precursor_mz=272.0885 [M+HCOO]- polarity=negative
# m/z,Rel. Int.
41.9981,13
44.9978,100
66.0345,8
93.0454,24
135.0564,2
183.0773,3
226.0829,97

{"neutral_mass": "227.0906", "candidate_formulas": "C7H15F2N3OS (-0.4 ppm), C9H13N3O4 (-1.4 ppm), C9H19ClFNS (-3.4 ppm), C10H14FN3S (+4.6 ppm)", "formula": "C9H13N3O4", "precursor_ion": "C10H14N3O6-", "rdbe": "5", "class": "Pyrimidine 2-deoxyribonucleosides", "smiles": "Nc1ccn(C2CC(O)C(CO)O2)c(=O)n1", "instrument": "Orbitrap ID-X", "collision_energy": "stepped or merged NCE 15/20/60"}
